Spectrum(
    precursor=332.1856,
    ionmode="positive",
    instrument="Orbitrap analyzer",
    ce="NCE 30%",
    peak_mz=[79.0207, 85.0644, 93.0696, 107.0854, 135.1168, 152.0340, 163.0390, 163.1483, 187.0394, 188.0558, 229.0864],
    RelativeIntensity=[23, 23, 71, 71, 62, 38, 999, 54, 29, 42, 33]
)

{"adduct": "[M+NH4]+", "precursor_ion": "C19H26NO4+", "formula": "C19H22O4", "np_class": "Shikimates and Phenylpropanoids; Coumarins", "groups": "alcohol, benzene ring", "smiles": "CC(C)=CC(O)CC(C)=CCOc1ccc2ccc(=O)oc2c1", "name": "Anisocoumarin h", "main_family": "Rutaceae"}
